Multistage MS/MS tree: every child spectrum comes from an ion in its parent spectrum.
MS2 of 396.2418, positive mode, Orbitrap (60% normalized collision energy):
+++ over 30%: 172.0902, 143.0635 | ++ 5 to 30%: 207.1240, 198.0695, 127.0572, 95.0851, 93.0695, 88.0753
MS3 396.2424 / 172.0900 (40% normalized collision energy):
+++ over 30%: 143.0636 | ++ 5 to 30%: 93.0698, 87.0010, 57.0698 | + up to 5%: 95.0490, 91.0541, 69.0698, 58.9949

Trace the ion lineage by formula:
C19H34N5O2S+, minus C12H20N2O2 gives C7H14N3S+
{"adduct": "[M+H]+", "formula": "C19H33N5O2S", "smiles": "CC(C)(C)c1nnc(CNC(=O)NCC2(N3CCOCC3)CCCCC2)s1"}
